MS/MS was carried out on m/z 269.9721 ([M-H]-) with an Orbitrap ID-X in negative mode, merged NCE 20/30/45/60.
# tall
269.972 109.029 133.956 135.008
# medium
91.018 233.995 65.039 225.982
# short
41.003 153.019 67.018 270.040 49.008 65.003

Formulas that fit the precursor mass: C5H8Cl2N5O2P (+0.4 ppm), C6H5F3N3O2PS (+0.6 ppm), C11H7Cl2NO3 (-3.4 ppm); 13 CHNOPSFCl formulas within 5 ppm
Empirical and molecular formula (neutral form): C11H7Cl2NO3
Which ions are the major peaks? 233.995 C11H5ClNO3-; 135.008 C7H3O3-; 133.956 C4H2Cl2N-; 109.029 C6H5O2-; 91.018 C6H3O-
RDBE: 8
Predicted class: Organic oxygen compounds > Organooxygen compounds
Structure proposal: O=C(c1cc(Cl)c(Cl)[nH]1)c1c(O)cccc1O
Name: Pyoluteorin
